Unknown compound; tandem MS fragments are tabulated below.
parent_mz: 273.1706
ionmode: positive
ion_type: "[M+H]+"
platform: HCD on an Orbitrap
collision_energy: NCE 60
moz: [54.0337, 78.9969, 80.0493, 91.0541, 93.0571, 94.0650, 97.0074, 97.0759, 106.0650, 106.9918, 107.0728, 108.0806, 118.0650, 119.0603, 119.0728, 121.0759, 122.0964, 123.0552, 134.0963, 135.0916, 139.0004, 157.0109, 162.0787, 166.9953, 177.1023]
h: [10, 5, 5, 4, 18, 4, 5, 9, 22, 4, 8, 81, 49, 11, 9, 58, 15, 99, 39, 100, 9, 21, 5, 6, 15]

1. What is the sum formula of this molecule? C15H20N4O
2. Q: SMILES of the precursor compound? CCc1cnccc1C(C)NC(=O)c1cc(C)nn1C
